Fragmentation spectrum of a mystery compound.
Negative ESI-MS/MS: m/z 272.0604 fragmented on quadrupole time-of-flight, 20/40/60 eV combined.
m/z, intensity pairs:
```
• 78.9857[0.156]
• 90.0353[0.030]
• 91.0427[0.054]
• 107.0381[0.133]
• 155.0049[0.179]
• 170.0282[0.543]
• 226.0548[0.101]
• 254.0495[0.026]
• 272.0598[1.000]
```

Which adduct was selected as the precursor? [M-H]-
Which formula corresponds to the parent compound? C11H15NO5S
Report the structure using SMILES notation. CC(O)(CNc1ccccc1S(C)(=O)=O)C(=O)O
